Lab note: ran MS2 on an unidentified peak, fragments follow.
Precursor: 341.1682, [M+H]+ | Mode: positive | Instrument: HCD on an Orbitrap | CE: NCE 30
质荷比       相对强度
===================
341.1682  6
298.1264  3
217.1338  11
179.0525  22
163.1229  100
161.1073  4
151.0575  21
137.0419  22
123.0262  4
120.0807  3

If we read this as [M+H]+, the neutral should be 341.1682 - 1.0073 = 340.1609 Da.
Q: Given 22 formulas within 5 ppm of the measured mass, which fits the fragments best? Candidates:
C20H24N2OS 0.0 ppm, 100%
C12H20N8O4 +0.5 ppm, 92%
C10H22F2N8OS +1.1 ppm, 85%
C17H25FN2O2S -3.4 ppm, 100%
C13H21FN8S +4.5 ppm, 81%
Tied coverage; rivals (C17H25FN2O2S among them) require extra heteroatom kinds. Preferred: C20H24N2OS, 0.0 ppm, RDBE 10.
Consistent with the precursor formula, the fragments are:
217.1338 C13H17N2O+, loss of C7H8S
179.0525 C10H11OS+, loss of C10H14N2
163.1229 C10H15N2+, loss of C10H10OS
161.1073 C10H13N2+, loss of C10H12OS
151.0575 C9H11S+, loss of C11H14N2O
137.0419 C8H9S+, loss of C12H16N2O
123.0262 C7H7S+, loss of C13H18N2O
Give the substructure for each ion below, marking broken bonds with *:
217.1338 *CCC(=O)N1CCN(c2ccccc2)CC1
179.0525 *C(=O)CCSc1ccc(C)cc1
163.1229 *N1CCN(c2ccccc2)CC1
161.1073 *N1CCN(c2ccccc2)CC1
So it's Cc1ccc(SCCC(=O)N2CCN(c3ccccc3)CC2)cc1, which fits C20H24N2OS.
